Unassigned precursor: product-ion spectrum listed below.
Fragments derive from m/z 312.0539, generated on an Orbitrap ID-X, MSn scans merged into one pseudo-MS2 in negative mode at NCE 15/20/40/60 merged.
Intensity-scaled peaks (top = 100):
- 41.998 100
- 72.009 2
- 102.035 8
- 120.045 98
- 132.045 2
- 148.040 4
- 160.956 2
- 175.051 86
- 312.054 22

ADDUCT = [M-H]-
FORMULA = C16H12ClN3O2
SMILES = O=C(NCc1nc(-c2ccc(Cl)cc2)no1)c1ccccc1
